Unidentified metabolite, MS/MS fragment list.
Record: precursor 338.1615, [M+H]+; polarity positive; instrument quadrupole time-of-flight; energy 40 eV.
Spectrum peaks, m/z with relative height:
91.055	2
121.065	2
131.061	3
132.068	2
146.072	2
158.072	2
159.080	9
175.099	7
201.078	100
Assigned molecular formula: C18H19N5O2
Predicted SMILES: COc1ccccc1CNC(=O)NCc1ccc(-n2cncn2)cc1
